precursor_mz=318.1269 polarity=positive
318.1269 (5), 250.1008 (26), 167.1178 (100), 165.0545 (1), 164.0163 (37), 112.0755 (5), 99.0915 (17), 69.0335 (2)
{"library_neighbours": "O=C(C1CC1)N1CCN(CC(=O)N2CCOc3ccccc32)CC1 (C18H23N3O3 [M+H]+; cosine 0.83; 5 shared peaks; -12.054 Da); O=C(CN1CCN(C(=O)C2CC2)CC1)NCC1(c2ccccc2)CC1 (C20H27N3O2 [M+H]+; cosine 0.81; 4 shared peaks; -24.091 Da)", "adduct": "[M+H]+", "formula": "C16H19N3O2S", "groups": "amide; tertiary amine; piperazine; furan; thiazole", "smiles": "O=C(C1CC1)N1CCN(Cc2nc(-c3ccco3)cs2)CC1", "instrument": "Orbitrap ID-X", "collision_energy": "30% (normalized)"}
